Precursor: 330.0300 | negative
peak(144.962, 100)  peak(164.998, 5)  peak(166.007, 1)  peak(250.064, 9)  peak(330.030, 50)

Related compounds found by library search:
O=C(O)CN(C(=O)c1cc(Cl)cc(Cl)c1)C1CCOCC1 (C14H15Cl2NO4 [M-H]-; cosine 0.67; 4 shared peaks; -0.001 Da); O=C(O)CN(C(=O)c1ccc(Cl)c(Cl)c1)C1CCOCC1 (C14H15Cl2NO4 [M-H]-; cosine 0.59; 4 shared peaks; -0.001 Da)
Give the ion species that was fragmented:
[M-H]-
If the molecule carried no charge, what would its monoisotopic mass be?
331.0378
Which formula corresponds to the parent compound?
C14H15Cl2NO4
Top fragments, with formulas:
250.064 C13H13ClNO2-, 164.998 C8H4ClNO-, 144.962 C6H3Cl2-
Output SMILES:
C(=O)(c1cc(Cl)ccc1Cl)N(CC(=O)O)C1CCOCC1
Instrument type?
Bruker timsTOF Pro 2
CE:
20/40/60 eV combined
Collision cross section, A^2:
173.7
